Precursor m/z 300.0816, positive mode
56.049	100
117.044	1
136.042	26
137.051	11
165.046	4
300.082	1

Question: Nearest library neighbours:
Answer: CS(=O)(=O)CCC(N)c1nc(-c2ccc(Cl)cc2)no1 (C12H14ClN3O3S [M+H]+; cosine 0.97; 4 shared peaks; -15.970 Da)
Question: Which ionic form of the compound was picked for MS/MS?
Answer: [M+H]+
Question: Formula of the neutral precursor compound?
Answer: C12H14FN3O3S
Question: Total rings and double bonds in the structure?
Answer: 7
Question: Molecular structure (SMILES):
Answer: CS(=O)(=O)CCC(N)c1nc(-c2ccccc2F)no1
Question: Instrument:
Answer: Orbitrap ID-X
Question: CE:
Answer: stepped or merged NCE 20/30/60
